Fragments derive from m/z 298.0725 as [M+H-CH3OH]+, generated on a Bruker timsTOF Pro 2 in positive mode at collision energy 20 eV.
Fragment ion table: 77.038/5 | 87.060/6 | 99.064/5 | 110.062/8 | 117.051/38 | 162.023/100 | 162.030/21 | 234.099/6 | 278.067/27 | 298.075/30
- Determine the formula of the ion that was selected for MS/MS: C11H15F3NO3S+
- Formula: C12H18F3NO4S
- Propose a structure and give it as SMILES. COC(=O)C1(CS(=O)(=O)NCC2CC(C(F)(F)F)C2)CC1
